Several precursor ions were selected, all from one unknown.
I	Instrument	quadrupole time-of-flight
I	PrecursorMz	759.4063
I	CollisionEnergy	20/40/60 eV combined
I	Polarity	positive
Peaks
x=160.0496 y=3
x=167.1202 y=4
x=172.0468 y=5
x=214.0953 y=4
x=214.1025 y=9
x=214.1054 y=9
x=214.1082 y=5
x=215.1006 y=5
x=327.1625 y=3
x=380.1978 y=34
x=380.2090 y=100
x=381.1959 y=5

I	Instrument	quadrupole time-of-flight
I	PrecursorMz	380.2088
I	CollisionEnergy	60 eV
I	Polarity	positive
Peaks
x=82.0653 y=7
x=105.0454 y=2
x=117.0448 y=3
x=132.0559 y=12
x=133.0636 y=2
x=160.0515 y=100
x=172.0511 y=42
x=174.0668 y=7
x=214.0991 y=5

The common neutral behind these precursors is 379.1995 from 759.4063 as [2M+H]+, 379.2015 from 380.2088 as [M+H]+.
{"formula": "C21H25N5O2", "fragments": "from the [M+H]+ precursor, 174.0668 C9H8N3O+, 172.0511 C9H6N3O+, 160.0515 C8H6N3O+, 132.0559 C7H6N3+, 82.0653 C5H8N+", "smiles": "O=C(Nc1nc2ccccc2n1CC1CC1)c1cc(CC2CCNCC2)on1"}
